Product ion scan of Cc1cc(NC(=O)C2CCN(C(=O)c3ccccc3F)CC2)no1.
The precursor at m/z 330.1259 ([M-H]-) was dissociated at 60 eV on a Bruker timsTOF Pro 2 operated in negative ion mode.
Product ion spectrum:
mz,intensity
96.032,100
274.098,61
95.030,36
75.024,34
92.053,22
92.050,17
274.107,8
82.030,7
108.032,6
95.035,6
138.033,6
95.026,5
Collision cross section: 186.3
